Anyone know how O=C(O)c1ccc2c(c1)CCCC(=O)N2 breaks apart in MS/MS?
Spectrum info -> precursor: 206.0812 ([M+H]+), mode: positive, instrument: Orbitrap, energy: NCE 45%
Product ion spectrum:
91.0540 34 C7H7+
106.0648 145 C7H8N+
115.0540 91 C9H7+
117.0573 37 C8H7N+
117.0696 228 C9H9+
118.0648 139 C8H8N+
127.0539 41 C10H7+
132.0805 52 C9H10N+
142.0649 102 C10H8N+
143.0727 545 C10H9N+
144.0444 35 C9H6NO+
144.0806 999 C10H10N+
145.0646 259 C10H9O+
150.0547 475 C8H8NO2+
153.0572 36
160.0754 132 C10H10NO+
170.0599 150 C11H8NO+
188.0704 401 C11H10NO2+
